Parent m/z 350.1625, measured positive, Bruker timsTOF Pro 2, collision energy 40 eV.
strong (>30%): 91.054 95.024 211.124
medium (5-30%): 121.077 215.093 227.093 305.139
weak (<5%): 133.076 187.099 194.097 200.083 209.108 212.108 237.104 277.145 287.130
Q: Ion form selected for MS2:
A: [M+H]+
Q: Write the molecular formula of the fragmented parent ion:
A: C19H20N5O2+
Q: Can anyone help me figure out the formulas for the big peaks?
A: 305.139 C18H17N4O+, 227.093 C12H11N4O+, 215.093 C11H11N4O+, 211.124 C14H15N2+, 133.076 C8H9N2+, 121.077 C7H9N2+, 95.024 C4H3N2O+, 91.054 C7H7+
Q: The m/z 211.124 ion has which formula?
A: C14H15N2+
Q: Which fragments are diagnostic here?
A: 91.054 = benzyl/tropylium
Q: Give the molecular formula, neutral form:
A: C19H19N5O2
Q: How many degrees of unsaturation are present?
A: 13
Q: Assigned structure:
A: NC(=O)CN(Cc1ccccc1)c1cccc(NC(=O)c2cc[nH]n2)c1
Q: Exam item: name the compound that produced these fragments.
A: N-{3-[benzyl(carbamoylmethyl)amino]phenyl}-1H-pyrazole-3-carboxamide
